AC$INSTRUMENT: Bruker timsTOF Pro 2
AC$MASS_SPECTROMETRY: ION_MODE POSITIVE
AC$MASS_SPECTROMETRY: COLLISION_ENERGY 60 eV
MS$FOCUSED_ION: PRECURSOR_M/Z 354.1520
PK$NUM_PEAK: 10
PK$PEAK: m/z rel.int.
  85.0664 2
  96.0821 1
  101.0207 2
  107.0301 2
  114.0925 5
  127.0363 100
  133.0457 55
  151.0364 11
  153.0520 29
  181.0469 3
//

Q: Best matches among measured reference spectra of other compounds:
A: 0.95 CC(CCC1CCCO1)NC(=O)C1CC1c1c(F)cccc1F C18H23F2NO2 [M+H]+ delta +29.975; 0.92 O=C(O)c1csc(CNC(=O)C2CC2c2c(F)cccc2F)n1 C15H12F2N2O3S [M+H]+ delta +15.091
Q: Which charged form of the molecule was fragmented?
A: [M+H]+
Q: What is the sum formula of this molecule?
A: C18H21F2NO4
Q: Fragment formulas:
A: 153.0520 C9H7F2+; 151.0364 C9H5F2+; 127.0363 C7H5F2+
Q: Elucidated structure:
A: O=C(O)CCN(CC1CCCO1)C(=O)C1CC1c1c(F)cccc1F
